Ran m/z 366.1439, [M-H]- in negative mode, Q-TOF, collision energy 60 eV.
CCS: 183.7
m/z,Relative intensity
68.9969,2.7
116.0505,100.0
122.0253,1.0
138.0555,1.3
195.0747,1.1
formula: C18H20F3N3O2
precursor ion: C18H19F3N3O2-
fragments: 116.0505 C8H6N-
rdbe: 9
smiles: O=C(NCC(F)(F)F)C1CCCN1C(=O)CCn1ccc2ccccc21
name: 1-[3-(1H-indol-1-yl)propanoyl]-N-(2,2,2-trifluoroethyl)pyrrolidine-2-carboxamide
